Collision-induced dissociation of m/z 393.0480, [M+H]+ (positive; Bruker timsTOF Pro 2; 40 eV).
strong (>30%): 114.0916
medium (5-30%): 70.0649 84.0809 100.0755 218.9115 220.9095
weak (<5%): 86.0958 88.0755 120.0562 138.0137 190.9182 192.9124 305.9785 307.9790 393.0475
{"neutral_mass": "392.0405", "formula": "C14H21BrN2O4S", "precursor_ion": "C14H22BrN2O4S+", "neutral_losses": "C4H9NO (morpholine) to 305.9785", "groups": "tertiary amine; sulfonamide; benzene ring; morpholine; aryl bromide", "smiles": "CCOc1ccc(Br)cc1S(=O)(=O)NCCN1CCOCC1"}
